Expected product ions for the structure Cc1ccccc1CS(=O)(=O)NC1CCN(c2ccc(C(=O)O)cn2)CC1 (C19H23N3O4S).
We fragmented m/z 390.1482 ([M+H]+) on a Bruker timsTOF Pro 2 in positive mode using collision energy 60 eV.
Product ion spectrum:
mz,INTENSITY,label
77.0392,18,C6H5+
79.0547,16,C6H7+
103.0546,14,C8H7+
105.0702,100,C8H9+
123.0314,3,C6H5NO2+
151.0503,7,C7H7N2O2+
165.0660,3,C8H9N2O2+
177.0667,3,C9H9N2O2+
189.0661,3,C10H9N2O2+
203.0820,2,C11H11N2O2+
CCS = 188.3
